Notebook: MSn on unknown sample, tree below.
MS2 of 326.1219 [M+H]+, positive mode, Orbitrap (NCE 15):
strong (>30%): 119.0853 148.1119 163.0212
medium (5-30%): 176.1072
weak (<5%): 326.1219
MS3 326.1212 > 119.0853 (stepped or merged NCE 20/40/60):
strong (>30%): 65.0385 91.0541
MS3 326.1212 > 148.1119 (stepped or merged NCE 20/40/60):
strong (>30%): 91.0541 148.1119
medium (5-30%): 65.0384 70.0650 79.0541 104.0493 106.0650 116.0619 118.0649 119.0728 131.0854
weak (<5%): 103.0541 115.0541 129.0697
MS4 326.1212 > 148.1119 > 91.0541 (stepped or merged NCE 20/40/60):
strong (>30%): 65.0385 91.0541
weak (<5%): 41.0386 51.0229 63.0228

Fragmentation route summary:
C19H20NO2S+ -(C10H9NO2S)-> C9H11+
C19H20NO2S+ -(C9H6O2S)-> C10H14N+ -(C3H7N)-> C7H7+
Which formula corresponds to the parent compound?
C19H19NO2S
Candidate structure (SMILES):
CCC(C(=O)NCc1cc(-c2ccoc2)cs1)c1ccccc1
